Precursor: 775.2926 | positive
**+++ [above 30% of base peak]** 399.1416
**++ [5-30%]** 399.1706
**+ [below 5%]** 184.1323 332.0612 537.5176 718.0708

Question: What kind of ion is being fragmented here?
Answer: [2M+Na]+
Question: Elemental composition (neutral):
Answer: C21H20N4O3
Question: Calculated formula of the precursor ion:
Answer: C42H40N8NaO6+
Question: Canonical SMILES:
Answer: Cc1cc(C)cc(-n2nc(C)cc2NC(=O)c2cccc3c2oc(=O)n3C)c1
Question: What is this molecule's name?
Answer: N-[1-(3,5-dimethylphenyl)-3-methyl-1H-pyrazol-5-yl]-3-methyl-2-oxo-2,3-dihydro-1,3-benzoxazole-7-carboxamide
Question: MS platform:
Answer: Bruker timsTOF Pro 2
Question: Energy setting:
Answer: 20 eV
Question: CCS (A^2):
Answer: 269.9
